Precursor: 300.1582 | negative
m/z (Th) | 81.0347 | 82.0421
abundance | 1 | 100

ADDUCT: [M-H]-
FORMULA: C14H19N7O
FRAGMENTS: 82.0421 C3H4N3-
SMILES: O=C(Nc1ccnn1C1CCC1)NC1CCCn2ncnc21
INSTRUMENT: Bruker timsTOF Pro 2
COLLISION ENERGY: 60 eV
CCS: 177.8
